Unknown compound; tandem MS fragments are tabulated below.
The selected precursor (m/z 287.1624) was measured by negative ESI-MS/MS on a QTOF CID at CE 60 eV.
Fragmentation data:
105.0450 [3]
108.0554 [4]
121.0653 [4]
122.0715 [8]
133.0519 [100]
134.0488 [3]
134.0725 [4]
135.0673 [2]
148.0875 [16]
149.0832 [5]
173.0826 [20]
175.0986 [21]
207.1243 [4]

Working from [M-H]-: M = 287.1624 + 1.0073 = 288.1697 Da.
formula_candidates=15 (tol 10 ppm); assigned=C14H20N6O; error=-0.6 ppm; rdbe=8
Candidate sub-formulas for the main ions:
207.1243 C10H15N4O-, loss of C4H4N2
175.0986 C9H11N4-, loss of C5H8N2O
173.0826 C9H9N4-, loss of C5H10N2O
149.0832 C7H9N4-, loss of C7H10N2O
148.0875 C8H10N3-, loss of C6H9N3O
134.0725 C7H8N3-, loss of C7H11N3O
133.0519 C6H5N4-, loss of C8H14N2O
122.0715 C6H8N3-, loss of C8H11N3O
108.0554 C5H6N3-, loss of C9H13N3O
The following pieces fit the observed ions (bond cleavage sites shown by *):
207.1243 *N1CC(OC)CC1c1nc(C2CC2)n[nH]1
175.0986 *C1CC(c2nc(C3CC3)n[nH]2)N(*)C1
173.0826 *C1CC(c2nc(C3CC3)n[nH]2)N(*)C1
148.0875 *C1CC(*)N(Cc2ccn[nH]2)C1
Result: 3-cyclopropyl-5-[(2S,4R)-4-methoxy-1-[(1H-pyrazol-5-yl)methyl]pyrrolidin-2-yl]-1H-1,2,4-triazole | C14H20N6O | C1C(OC)CC(c2nc(C3CC3)n[nH]2)N1Cc1ccn[nH]1
Stereo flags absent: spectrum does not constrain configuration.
